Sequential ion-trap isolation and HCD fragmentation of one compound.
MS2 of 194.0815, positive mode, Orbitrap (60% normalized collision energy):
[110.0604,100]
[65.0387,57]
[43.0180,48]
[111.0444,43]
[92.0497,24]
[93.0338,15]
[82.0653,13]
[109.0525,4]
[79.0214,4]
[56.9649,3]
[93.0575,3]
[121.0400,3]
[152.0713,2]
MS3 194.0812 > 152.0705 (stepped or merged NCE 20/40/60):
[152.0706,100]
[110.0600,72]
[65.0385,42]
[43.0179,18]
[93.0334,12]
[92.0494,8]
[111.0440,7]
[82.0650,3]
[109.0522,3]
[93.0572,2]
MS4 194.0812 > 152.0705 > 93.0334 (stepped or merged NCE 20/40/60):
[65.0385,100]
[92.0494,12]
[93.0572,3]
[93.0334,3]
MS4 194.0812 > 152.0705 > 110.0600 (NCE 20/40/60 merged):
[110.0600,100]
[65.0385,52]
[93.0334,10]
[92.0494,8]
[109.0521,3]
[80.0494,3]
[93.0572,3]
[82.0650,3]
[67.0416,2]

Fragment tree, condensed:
C10H12NO3+ -(C2H2O)-> C8H10NO2+ -(C2H5NO)-> C6H5O+
C10H12NO3+ -(C2H2O)-> C8H10NO2+ -(C2H2O)-> C6H8NO+
Which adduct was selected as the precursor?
[M+H]+
Elemental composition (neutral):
C10H11NO3
Based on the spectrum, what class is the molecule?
Benzenoids / Phenol esters
Elucidated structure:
CC(=O)Nc1ccc(OC(C)=O)cc1
Compound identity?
Diacetamate
